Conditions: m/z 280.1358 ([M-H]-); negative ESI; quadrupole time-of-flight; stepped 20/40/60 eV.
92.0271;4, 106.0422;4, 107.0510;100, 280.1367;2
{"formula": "C15H20FNO3", "smiles": "Cc1cccc(OCCN2CCC(CF)(C(=O)O)C2)c1"}
